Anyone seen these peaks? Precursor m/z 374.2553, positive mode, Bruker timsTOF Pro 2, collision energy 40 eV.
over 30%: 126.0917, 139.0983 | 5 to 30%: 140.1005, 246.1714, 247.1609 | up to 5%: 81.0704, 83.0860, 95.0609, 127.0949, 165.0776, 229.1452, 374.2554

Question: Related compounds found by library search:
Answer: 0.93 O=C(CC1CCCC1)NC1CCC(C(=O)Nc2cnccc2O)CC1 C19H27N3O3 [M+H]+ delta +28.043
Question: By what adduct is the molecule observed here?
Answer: [M+H]+
Question: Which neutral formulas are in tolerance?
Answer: C20H31N5O2 (+0.7 ppm), C15H34F3N5S (-1.8 ppm), C15H32ClN9 (+3.0 ppm), C20H36FNO2S (+7.9 ppm), C17H35N5O2S (-8.4 ppm); 19 CHNOPSFCl formulas within 10 ppm
Question: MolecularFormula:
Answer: C20H31N5O2
Question: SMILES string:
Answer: CN(C)c1cc(NC(=O)C2CCC(NC(=O)CC3CCCC3)CC2)ncn1
